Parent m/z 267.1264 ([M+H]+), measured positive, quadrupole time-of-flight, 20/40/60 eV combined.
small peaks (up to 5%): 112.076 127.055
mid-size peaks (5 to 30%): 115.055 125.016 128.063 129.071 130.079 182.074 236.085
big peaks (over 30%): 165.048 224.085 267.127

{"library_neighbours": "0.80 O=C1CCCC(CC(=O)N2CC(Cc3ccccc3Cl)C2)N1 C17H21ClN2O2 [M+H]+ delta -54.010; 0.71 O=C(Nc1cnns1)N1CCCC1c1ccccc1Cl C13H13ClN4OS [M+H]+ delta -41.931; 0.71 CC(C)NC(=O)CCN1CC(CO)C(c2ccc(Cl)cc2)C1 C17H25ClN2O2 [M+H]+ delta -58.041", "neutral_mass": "266.1186", "formula": "C14H19ClN2O", "fragments": "224.085 C12H15ClNO+; 182.074 C10H13ClN+; 165.048 C10H10Cl+; 130.079 C10H10+; 129.071 C10H9+", "smiles": "CNCCC(=O)N1CCCC1c1ccccc1Cl"}
